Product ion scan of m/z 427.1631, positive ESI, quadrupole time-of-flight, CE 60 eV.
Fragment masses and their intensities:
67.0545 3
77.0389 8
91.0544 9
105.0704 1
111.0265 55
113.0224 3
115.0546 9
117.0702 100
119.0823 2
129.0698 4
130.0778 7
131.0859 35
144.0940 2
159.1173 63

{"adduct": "[M+H]+", "neutral_mass": "426.1548", "precursor_ion": "C22H27N4OS2+", "fragments": "159.1173 C12H15+; 117.0702 C9H9+; 111.0265 C6H7S+", "diagnostic_ions": "91.0544 = benzyl/tropylium; 77.0389 = phenyl", "formula": "C22H26N4OS2", "rdbe": "12", "groups": "amide; thioether; benzene ring; thiophene", "smiles": "CC(NC(=O)CSc1nncn1CCc1cccs1)c1ccc2c(c1)CCCC2"}
